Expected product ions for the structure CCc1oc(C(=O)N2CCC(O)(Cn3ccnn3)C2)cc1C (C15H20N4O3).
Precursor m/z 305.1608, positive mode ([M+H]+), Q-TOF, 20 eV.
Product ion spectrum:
82.0657 [7] [C5H8N+]
137.0602 [100] [C8H9O2+]
154.0869 [4] [C8H12NO2+]
192.1028 [2] [C11H14NO2+]
195.0883 [36] [C8H11N4O2+]
206.1181 [3] [C12H16NO2+]
222.1136 [4] [C12H16NO3+]
277.1555 [3]
305.1616 [28] [C15H21N4O3+]
Ion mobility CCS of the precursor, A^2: 172.8
